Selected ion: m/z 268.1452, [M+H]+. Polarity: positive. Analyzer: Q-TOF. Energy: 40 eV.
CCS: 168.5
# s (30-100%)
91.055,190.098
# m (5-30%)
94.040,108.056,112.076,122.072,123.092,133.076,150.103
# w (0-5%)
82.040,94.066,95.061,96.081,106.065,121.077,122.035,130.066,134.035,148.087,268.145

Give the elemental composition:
C16H17N3O
Identify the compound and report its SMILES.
N#Cc1nc(Cc2ccccc2)oc1N1CCCCC1
